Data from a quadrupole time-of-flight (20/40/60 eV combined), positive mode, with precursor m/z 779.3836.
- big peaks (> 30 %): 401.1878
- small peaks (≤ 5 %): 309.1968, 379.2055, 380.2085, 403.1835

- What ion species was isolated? [2M+Na]+
- What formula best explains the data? C20H30N2O3S
- What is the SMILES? CC(C)(C)c1ccc(C2CCCN2C(=O)CCN2CCCS2(=O)=O)cc1
